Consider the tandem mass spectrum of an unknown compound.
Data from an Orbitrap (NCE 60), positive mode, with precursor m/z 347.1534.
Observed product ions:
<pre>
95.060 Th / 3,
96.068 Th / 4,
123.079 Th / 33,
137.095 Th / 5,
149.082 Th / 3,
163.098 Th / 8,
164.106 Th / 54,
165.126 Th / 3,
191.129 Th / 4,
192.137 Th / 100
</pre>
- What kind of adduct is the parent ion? [M+H]+
- Neutral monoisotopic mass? 346.1463
- Annotated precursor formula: C17H23N4O2S+
- MS2 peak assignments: 191.129 C10H15N4+; 164.106 C8H12N4+; 163.098 C8H11N4+; 137.095 C7H11N3+; 123.079 C6H9N3+
- Identify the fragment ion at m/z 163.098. C8H11N4+
- To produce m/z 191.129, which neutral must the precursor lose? C7H8O2S
- Proposed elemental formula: C17H22N4O2S
- What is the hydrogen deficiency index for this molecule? 9
- Structural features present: aniline nitrogen, sulfonamide, benzene ring, pyrrolidine, pyrimidine
- Structure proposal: Cc1ccc(S(=O)(=O)Nc2c(C)nc(N3CCCC3)nc2C)cc1
